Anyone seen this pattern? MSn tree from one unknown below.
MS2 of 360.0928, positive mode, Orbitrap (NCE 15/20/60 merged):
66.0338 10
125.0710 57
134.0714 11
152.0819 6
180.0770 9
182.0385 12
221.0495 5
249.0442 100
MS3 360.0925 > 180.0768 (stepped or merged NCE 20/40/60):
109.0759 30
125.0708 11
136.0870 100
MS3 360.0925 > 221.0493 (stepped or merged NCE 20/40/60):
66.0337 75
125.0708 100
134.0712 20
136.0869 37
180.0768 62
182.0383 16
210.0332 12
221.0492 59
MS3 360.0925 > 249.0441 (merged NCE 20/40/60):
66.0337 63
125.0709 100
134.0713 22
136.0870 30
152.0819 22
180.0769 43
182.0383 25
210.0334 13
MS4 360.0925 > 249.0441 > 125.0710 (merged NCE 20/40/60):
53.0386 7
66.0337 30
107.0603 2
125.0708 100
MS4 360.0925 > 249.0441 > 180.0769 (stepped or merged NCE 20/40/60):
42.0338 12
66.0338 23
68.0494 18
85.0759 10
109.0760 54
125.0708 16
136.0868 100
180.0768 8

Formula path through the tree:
C16H15FN5O2S+ -(C7H6FNO)-> C9H9N4OS+
C16H15FN5O2S+ -(C6H6FN)-> C10H9N4O2S+
{"adduct": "[M+H]+", "formula": "C16H14FN5O2S", "smiles": "Cc1nc2nc(SCC(=O)Nc3ccc(F)cc3)[nH]c(=O)c2nc1C"}
